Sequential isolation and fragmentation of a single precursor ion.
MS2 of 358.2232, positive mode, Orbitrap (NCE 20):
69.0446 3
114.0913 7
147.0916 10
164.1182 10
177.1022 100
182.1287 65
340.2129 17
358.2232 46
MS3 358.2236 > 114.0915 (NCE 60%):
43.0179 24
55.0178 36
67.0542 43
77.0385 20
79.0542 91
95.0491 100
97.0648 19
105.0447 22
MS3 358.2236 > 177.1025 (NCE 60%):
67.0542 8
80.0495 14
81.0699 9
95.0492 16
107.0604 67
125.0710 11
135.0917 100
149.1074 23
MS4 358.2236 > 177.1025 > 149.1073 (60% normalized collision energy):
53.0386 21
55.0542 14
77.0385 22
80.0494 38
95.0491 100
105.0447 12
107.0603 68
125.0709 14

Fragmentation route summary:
C19H28N5O2+ -(C13H16N4O)-> C6H12NO+
C19H28N5O2+ -(C9H15N3O)-> C10H13N2O+ -(CO)-> C9H13N2+
1. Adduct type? [M+H]+
2. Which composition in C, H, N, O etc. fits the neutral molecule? C19H27N5O2
3. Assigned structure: O=C(CCc1n[nH]c2c1CCCC2)NC1CC(Cn2cccn2)CC1O
